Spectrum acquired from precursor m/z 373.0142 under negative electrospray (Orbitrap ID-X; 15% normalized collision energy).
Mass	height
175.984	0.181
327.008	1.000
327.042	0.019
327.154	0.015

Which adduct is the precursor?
[M+HCOO]-
What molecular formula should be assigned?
C10H11F3N2O3S2
Which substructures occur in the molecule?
amide, sulfonamide, thiophene, trifluoromethyl
Which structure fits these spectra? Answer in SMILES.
NS(=O)(=O)c1ccc(CC(=O)NC2(C(F)(F)F)CC2)s1
